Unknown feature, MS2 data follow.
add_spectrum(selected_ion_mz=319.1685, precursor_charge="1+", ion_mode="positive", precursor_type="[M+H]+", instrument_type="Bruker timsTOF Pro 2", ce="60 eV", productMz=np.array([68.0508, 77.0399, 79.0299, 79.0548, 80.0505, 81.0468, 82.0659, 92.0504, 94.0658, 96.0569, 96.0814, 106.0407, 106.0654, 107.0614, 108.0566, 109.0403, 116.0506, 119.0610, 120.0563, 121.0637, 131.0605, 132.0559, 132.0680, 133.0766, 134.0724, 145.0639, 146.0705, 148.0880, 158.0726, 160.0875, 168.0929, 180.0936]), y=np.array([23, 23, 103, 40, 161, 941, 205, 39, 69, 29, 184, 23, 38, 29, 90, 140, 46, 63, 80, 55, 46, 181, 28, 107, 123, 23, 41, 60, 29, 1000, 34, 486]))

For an [M+H]+ ion, the uncharged species has mass 319.1685 - 1.0073 = 318.1612 Da.
Mass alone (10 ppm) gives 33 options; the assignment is C15H19FN6O, error +2.5 ppm, RDBE 9.
How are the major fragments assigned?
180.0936 C9H11FN3+, loss of C6H9N3O
133.0766 C8H9N2+, loss of C7H11FN4O
132.0559 C7H6N3+, loss of C8H14FN3O
131.0605 C8H7N2+, loss of C7H13FN4O
109.0403 C5H5N2O+, loss of C10H15FN4
96.0814 C6H10N+, loss of C9H10FN5O
82.0659 C5H8N+, loss of C10H12FN5O
Assign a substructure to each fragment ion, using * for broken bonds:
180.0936 *CC1CC(F)CN1c1ccncn1
109.0403 *C(=O)Cc1ccn[nH]1
Our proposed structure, C1(CN(C)C(=O)Cc2ccn[nH]2)CC(F)CN1c1ccncn1, matches the formula C15H19FN6O.
